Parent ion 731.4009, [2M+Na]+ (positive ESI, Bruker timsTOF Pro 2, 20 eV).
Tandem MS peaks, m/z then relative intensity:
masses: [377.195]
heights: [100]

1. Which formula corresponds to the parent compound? C20H26N4O2
2. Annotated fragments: 377.195 C20H26N4NaO2+
